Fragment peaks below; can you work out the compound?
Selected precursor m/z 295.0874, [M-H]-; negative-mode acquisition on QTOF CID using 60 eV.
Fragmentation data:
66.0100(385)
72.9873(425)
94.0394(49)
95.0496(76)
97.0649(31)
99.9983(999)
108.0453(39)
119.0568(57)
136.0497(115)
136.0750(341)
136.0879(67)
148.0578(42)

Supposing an [M-H]- ion, M works out to 295.0874 + 1.0073 = 296.0947 Da.
There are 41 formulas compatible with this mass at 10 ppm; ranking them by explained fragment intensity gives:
C12H16N4O3S +1.2 ppm, 100%
C10H21N2O4PS -4.4 ppm, 100%
C10H15F3N4OS +9.5 ppm, 100%
C9H17FN4O4S -2.6 ppm, 98%
C10H13FN8S -7.1 ppm, 98%
Equally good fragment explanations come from C12H16N4O3S and C10H21N2O4PS. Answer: C12H16N4O3S, with +1.2 ppm error and RDBE 7.
The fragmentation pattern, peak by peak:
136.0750 C8H10NO-, loss of C4H5N3O2S
108.0453 C6H6NO-, loss of C6H9N3O2S
99.9983 C2H2N3S-, loss of C10H13NO3
97.0649 C6H9O-, loss of C6H6N4O2S
95.0496 C6H7O-, loss of C6H8N4O2S
Each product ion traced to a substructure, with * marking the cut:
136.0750 *CC(N*)c1ccc(CC)o1
99.9983 *Nc1nncs1
97.0649 *c1ccc(CC)o1
95.0496 *c1ccc(CC)o1
Taken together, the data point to 3-[1-(5-ethylfuran-2-yl)-2-methoxyethyl]-1-(1,3,4-thiadiazol-2-yl)urea (C12H16N4O3S; CCc1ccc(C(COC)NC(=O)Nc2nncs2)o1).
